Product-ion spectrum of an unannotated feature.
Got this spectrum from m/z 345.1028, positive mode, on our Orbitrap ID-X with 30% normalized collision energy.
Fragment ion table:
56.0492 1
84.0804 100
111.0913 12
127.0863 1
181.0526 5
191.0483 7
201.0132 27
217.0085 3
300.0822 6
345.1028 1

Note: [M+H]+ assumed; M = 345.1028 - 1.0073 = 344.0955 Da.
45 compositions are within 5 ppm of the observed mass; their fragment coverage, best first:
C13H17FN4O4S +0.2 ppm, 100%
C11H11F3N8O2 -0.5 ppm, 100%
C21H13FN2O2 -1.7 ppm, 100%
C15H21ClN2O3S -1.8 ppm, 100%
Fragment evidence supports C15H21ClN2O3S and C11H11F3N8O2 equally; accepted formula C15H21ClN2O3S at -1.8 ppm with RDBE 6.
Product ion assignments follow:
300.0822 C14H19ClNO2S+, loss of formamide (or NH3 + CO) (CH3NO)
201.0132 C9H10ClOS+, loss of C6H12N2O2
191.0483 C6H11N2O3S+, loss of C9H11Cl
111.0913 C6H11N2+, loss of C9H11ClO3S
84.0804 C5H10N+, loss of C10H12ClNO3S
Explained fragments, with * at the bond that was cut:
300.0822 *CCCCC(*)NS(=O)(=O)c1cc(C(C)C)ccc1Cl
191.0483 *S(=O)(=O)NC1CCCCNC1=O
The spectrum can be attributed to 2-chloro-N-(2-oxoazepan-3-yl)-5-(propan-2-yl)benzene-1-sulfonamide, C15H21ClN2O3S, CC(C)c1ccc(Cl)c(S(=O)(=O)NC2CCCCNC2=O)c1.
